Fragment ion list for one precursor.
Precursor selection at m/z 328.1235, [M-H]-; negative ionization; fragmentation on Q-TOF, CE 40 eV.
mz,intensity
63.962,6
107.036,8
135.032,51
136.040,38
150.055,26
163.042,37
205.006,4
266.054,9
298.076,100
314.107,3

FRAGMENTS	298.076 C13H16NO5S-; 150.055 C8H8NO2-; 63.962 O2S-
FORMULA	C15H23NO5S
RDBE	5
SMILES	COc1cc(C)c(NS(=O)(=O)CC(OC)C2CC2)cc1OC
